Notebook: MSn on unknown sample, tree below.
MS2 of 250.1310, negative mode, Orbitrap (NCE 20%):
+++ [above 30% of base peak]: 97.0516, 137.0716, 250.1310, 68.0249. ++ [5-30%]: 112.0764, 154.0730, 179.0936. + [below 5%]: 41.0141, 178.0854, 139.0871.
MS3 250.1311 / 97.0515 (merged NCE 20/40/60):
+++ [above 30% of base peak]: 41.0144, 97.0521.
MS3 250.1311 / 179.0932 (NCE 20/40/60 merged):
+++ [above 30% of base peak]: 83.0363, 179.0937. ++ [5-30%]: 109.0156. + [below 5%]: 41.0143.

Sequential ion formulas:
C11H16N5O2-, minus C8H11NO2 gives C3H5N4-
C11H16N5O2-, minus C3H5NO gives C8H11N4O-
{"adduct": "[M-H]-", "formula": "C11H17N5O2", "smiles": "O=C(Cn1cnc(NC(=O)CCC2CC2)n1)NC"}
